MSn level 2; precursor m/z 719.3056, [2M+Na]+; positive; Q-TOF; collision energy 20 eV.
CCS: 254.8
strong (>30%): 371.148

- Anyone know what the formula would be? C20H20N4O2
- Fragmentation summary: 371.148 C20H20N4NaO2+
